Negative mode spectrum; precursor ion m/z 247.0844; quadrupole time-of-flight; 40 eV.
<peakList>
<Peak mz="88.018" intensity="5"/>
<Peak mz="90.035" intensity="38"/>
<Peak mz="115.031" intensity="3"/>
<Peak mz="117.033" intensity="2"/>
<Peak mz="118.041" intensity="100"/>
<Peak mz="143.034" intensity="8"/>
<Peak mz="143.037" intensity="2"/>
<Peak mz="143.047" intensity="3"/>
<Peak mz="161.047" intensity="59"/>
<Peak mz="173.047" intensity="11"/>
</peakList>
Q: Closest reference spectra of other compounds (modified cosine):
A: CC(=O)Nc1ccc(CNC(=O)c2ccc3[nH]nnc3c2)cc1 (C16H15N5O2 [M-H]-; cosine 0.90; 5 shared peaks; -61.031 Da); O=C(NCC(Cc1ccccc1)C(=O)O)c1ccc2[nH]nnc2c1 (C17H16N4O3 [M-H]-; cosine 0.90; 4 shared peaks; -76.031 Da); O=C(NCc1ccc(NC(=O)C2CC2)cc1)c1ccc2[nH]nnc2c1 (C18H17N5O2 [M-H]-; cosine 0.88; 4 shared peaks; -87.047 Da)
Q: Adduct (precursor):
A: [M-H]-
Q: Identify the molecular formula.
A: C11H12N4O3
Q: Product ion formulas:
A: 173.047 C8H5N4O-; 161.047 C7H5N4O-; 118.041 C6H4N3-
Q: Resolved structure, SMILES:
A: CC(CNC(=O)c1ccc2[nH]nnc2c1)C(=O)O
Q: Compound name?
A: 3-[(1H-1,2,3-benzotriazol-5-yl)formamido]-2-methylpropanoic acid
